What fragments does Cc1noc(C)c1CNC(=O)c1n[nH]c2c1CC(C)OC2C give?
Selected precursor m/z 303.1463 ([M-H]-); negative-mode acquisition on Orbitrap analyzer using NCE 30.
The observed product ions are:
strong (>30%): 194.0937 [C9H12N3O2-] 150.0672 [C7H8N3O-]
medium (5-30%): 303.1476 259.1209 41.9981 [CNO-] 107.0612 [C6H7N2-] 151.0870 [C8H11N2O-]
